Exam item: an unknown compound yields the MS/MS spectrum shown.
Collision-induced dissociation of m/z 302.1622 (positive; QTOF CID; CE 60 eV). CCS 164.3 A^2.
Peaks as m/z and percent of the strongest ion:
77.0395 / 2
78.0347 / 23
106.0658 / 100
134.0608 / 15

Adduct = [M+H]+
Formula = C15H19N5O2
Smiles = O=C(CCc1ccccn1)N1CCC(c2nc(=O)[nH][nH]2)CC1
Name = 5-{1-[3-(pyridin-2-yl)propanoyl]piperidin-4-yl}-2,3-dihydro-1H-1,2,4-triazol-3-one
